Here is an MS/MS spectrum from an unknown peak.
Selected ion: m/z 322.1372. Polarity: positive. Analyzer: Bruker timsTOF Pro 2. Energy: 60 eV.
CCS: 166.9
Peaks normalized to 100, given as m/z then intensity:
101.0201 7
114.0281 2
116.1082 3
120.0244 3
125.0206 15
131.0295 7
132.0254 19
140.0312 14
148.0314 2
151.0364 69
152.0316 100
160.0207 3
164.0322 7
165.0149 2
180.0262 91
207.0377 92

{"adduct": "[M+H]+", "fragments": "207.0377 C10H5F2N2O+, 164.0322 C9H4F2N+, 116.1082 C6H14NO+", "formula": "C16H17F2N3O2", "smiles": "CC1COCCN(C(=O)c2c[nH]nc2-c2c(F)cccc2F)C1"}
